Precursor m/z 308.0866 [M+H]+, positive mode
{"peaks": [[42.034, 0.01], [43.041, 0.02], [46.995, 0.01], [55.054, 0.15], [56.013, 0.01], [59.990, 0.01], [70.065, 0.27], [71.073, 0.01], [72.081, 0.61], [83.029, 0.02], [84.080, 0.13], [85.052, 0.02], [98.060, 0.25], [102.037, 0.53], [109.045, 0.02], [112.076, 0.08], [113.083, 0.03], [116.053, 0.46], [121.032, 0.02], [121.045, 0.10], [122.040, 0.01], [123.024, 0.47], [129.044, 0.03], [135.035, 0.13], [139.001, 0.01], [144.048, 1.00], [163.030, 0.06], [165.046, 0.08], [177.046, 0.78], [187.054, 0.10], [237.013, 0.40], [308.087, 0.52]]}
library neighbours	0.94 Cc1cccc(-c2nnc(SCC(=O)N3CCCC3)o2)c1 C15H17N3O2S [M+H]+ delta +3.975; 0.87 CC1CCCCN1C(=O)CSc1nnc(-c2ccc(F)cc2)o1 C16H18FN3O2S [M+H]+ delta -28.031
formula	C14H14FN3O2S
fragments	237.013 C10H6FN2O2S+, 144.048 C6H10NOS+, 116.053 C5H10NS+, 102.037 C4H8NS+, 72.081 C4H10N+
smiles	Fc1ccccc1-c1nnc(SCC(=O)N2CCCC2)o1
instrument	Orbitrap ID-X
collision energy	merged NCE 20/30/60
